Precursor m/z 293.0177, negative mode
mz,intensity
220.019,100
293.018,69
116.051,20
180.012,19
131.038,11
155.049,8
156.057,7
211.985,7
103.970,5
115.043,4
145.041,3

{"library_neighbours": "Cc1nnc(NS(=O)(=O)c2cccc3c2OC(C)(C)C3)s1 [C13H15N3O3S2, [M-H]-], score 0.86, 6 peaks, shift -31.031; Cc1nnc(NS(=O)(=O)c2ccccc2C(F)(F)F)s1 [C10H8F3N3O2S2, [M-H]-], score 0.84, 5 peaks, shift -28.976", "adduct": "[M-H]-", "formula": "C11H10N4O2S2", "smiles": "Cc1nnc(NS(=O)(=O)c2ccc(CC#N)cc2)s1", "instrument": "Bruker timsTOF Pro 2", "collision_energy": "stepped 20/40/60 eV", "ccs": "166.1"}
